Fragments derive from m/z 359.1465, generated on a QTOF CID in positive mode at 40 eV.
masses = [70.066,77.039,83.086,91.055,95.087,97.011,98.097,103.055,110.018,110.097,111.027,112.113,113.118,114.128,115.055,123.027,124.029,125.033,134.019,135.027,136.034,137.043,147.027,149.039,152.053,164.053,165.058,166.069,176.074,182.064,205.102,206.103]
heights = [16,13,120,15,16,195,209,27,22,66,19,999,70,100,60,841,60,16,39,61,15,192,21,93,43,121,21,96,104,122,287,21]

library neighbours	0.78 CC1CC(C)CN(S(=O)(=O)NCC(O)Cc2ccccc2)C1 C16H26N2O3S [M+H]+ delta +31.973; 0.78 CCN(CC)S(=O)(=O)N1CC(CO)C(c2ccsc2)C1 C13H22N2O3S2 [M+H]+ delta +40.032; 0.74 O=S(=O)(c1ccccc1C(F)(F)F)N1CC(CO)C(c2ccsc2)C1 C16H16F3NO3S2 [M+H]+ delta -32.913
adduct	[M+H]+
formula	C16H26N2O3S2
precursor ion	C16H27N2O3S2+
groups	alcohol; sulfonamide; piperidine; pyrrolidine; thiophene
smiles	CC1CC(C)CN(S(=O)(=O)N2CC(CO)C(c3ccsc3)C2)C1
